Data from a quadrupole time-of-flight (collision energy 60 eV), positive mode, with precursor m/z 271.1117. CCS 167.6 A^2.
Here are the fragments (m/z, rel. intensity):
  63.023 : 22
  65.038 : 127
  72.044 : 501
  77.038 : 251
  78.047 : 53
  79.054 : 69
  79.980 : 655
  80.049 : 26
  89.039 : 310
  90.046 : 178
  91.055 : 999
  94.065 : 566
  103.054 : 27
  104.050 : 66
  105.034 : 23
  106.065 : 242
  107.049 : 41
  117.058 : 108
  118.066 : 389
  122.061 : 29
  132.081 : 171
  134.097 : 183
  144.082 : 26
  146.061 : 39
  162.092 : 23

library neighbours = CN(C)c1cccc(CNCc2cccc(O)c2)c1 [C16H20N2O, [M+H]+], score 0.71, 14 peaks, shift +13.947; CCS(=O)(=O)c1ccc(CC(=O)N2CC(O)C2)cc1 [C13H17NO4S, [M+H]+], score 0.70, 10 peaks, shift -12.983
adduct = [M+H]+
neutral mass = 270.1038
candidate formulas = C20H14O (-0.2 ppm), C12H18N2O3S (+2.3 ppm), C15H14F4 (+4.7 ppm), C14H19ClO3 (+8.0 ppm), C13H19O4P (+8.6 ppm); 27 CHNOPSFCl formulas within 10 ppm
formula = C12H18N2O3S
smiles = CCNS(=O)(=O)c1ccc(CC(=O)N(C)C)cc1
